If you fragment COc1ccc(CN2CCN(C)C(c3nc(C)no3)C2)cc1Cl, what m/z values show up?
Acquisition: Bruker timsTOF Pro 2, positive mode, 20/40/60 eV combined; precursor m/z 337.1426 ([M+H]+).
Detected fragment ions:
155.027	999	C8H8ClO+
253.111	96	C13H18ClN2O+
77.039	76	C6H5+
105.034	75	C7H5O+
